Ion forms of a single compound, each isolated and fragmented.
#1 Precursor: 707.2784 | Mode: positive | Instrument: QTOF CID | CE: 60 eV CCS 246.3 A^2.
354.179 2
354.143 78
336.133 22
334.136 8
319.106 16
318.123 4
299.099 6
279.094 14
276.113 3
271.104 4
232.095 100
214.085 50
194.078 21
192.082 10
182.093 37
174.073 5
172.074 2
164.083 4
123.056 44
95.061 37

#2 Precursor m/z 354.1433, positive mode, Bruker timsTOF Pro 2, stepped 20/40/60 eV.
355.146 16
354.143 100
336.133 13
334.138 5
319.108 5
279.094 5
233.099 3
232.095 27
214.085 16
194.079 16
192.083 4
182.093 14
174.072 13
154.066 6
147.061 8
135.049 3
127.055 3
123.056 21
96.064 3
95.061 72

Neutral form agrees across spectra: 353.1356 from 707.2784 as [2M+H]+, 353.1360 from 354.1433 as [M+H]+.
1. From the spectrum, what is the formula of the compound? C17H18F3N3O2
2. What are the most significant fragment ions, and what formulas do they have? from the [M+H]+ precursor, 336.133 C17H17F3N3O+, 319.108 C17H14F3N2O+, 232.095 C11H13F3NO+, 214.085 C11H11F3N+, 182.093 C8H12N3O2+
3. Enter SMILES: Cc1cc(CC(=O)N2CC(O)CC2c2ccccc2C(F)(F)F)n[nH]1
4. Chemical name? 1-{4-hydroxy-2-[2-(trifluoromethyl)phenyl]pyrrolidin-1-yl}-2-(5-methyl-1H-pyrazol-3-yl)ethan-1-one
